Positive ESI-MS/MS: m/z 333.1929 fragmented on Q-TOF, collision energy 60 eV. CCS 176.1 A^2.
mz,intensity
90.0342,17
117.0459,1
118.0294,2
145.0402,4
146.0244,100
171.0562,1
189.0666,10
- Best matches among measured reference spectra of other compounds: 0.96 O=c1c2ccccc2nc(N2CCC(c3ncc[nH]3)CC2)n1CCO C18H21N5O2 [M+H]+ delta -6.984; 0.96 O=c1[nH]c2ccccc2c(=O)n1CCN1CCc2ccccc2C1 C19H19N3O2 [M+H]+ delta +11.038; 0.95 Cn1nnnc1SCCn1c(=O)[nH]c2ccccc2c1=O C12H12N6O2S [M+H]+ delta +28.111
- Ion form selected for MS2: [M+H]+
- Neutral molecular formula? C17H24N4O3
- Write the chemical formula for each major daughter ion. 189.0666 C10H9N2O2+, 145.0402 C8H5N2O+
- Structure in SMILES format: CCN(CC)C(=O)CN(C)c1nc2ccccc2c(=O)n1CCO
